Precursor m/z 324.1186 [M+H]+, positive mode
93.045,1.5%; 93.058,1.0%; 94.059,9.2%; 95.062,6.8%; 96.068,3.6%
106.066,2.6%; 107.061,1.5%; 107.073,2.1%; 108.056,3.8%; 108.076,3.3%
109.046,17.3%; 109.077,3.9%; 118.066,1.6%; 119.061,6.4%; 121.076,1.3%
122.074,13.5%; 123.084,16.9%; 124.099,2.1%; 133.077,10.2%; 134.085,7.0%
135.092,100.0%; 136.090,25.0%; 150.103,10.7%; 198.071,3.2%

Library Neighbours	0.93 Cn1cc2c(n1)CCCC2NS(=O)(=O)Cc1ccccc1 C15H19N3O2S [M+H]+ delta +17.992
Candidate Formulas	C16H22NO2PS (+1.4 ppm), C15H18FN3O2S (+2.9 ppm), C10H19ClFN7S (+5.6 ppm), C11H22Cl2F3N3 (-9.2 ppm); 57 CHNOPSFCl formulas within 10 ppm
Formula	C15H18FN3O2S
Fragments	109.046 C7H6F+, 96.068 C5H8N2+
Smiles	Cn1ncc2c1CCCC2NS(=O)(=O)Cc1ccccc1F
Instrument	Bruker timsTOF Pro 2
Collision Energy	40 eV
Ccs	172.3
